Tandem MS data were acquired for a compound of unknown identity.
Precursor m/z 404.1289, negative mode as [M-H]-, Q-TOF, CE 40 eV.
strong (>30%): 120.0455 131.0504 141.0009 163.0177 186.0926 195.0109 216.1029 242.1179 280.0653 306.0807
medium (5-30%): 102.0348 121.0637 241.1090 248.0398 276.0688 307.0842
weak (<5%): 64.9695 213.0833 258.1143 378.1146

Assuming [M-H]-, what neutral mass results? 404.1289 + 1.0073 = 405.1362 Da.
Of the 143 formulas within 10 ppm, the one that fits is C19H23N3O5S (+0.8 ppm, RDBE 10).
Annotated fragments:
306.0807 C15H16NO4S-, loss of C4H6N2O
280.0653 C13H14NO4S-, loss of C6H8N2O
186.0926 C12H12NO-, loss of C7H10N2O4S
163.0177 C4H7N2O3S-, loss of C15H15NO2
141.0009 C6H5O2S-, loss of C13H17N3O3
131.0504 C9H7O-, loss of C10H15N3O4S
120.0455 C7H6NO-, loss of C12H16N2O4S
Fragments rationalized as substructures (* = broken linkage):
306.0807 *S(=O)(=O)c1cccc(C(=O)NC(C#C)C2CCOCC2)c1
280.0653 *C(NC(=O)c1cccc(S(*)(=O)=O)c1)C1CCOCC1
163.0177 *S(=O)(=O)N1CCNC(=O)C1
141.0009 *c1cccc(S(*)(=O)=O)c1
Result: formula C19H23N3O5S, SMILES C#CC(NC(=O)c1cccc(S(=O)(=O)N2CCNC(=O)C2)c1)C1CCOCC1
